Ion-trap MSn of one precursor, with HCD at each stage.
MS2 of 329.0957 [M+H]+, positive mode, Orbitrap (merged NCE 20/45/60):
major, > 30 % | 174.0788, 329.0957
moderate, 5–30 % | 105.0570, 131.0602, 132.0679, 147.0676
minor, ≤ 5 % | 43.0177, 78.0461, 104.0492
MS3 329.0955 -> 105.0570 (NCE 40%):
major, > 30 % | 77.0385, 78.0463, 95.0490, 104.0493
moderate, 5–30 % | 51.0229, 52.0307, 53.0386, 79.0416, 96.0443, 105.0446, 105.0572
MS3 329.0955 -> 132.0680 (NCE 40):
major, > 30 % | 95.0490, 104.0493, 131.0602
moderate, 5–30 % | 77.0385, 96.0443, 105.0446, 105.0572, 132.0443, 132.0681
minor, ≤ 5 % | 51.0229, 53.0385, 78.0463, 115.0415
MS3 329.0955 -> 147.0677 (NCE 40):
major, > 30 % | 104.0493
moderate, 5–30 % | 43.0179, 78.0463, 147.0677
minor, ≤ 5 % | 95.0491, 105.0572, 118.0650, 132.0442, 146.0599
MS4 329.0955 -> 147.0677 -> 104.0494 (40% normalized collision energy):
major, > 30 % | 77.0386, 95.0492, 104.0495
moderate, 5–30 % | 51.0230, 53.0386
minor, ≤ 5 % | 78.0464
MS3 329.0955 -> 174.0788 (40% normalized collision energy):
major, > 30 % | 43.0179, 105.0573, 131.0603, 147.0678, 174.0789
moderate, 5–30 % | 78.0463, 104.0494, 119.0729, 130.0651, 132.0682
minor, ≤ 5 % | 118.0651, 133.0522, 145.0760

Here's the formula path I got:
C17H17N2O3S+ -(C9H9O3S)-> C8H8N2+
C17H17N2O3S+ -(C7H7O2S)-> C10H10N2O+
State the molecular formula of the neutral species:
C17H16N2O3S
Annotation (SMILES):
Cc1ncc(-c2ccc(NS(=O)(=O)c3ccccc3C)cc2)o1
